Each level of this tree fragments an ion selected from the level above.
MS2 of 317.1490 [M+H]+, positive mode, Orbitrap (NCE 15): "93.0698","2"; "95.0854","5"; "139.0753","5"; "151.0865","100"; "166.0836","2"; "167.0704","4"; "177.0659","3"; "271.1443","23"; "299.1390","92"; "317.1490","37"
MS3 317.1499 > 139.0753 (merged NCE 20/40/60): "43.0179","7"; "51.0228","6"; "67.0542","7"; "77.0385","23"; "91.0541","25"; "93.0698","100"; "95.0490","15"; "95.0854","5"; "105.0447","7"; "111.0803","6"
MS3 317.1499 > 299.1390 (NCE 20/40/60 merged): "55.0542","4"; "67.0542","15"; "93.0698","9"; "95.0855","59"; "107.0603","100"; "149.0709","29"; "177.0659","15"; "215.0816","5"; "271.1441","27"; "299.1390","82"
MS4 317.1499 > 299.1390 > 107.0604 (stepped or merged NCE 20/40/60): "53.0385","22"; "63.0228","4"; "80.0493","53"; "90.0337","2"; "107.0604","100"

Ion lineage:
C17H21N2O4+ -(C9H10N2O2)-> C8H11O2+
C17H21N2O4+ -(H2O)-> C17H19N2O3+ -(C11H12O3)-> C6H7N2+
Write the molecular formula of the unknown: C17H20N2O4. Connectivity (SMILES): CC(=O)Nc1ccc(NC(=O)C2CC(C)=CCC2C(=O)O)cc1.
